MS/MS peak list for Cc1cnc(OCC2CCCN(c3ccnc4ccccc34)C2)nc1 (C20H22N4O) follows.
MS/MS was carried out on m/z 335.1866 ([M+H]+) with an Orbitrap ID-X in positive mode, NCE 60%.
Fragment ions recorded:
171.0916  100; 225.1387  25; 157.0758  23; 169.0759  17; 209.1073  12; 170.0838  11; 156.0679  10; 130.0650  9
